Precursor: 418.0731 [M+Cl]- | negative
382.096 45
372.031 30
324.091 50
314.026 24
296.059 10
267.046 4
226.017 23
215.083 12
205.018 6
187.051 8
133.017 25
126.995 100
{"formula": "C20H18ClN3O3", "precursor_ion": "C20H18Cl2N3O3-", "smiles": "CCOc1ccc(-c2cccc(NC(=O)COc3ccc(Cl)cc3)c2)nn1", "instrument": "Orbitrap ID-X, MSn scans merged into one pseudo-MS2", "collision_energy": "stepped or merged NCE 15/20/40/60"}
